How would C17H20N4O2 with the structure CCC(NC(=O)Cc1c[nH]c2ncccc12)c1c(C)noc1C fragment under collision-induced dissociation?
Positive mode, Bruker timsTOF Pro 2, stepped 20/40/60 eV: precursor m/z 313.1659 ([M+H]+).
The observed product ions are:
96.082 = 5, 104.050 = 5, 131.061 = 62, 138.092 = 18, 159.057 = 8, 176.083 = 15, 313.167 = 100
CCS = 170.6
